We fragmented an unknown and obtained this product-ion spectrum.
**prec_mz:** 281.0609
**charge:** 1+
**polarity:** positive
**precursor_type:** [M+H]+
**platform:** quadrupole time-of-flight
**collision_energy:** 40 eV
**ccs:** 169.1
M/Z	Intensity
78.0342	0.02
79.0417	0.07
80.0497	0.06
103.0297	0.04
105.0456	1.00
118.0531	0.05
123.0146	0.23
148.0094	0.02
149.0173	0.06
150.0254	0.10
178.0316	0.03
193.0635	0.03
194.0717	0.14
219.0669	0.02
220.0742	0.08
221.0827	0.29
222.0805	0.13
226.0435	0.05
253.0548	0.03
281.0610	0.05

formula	C13H8N6S
smiles	N#Cc1ccc(Sc2nnc(-c3ccncc3)[nH]2)nc1
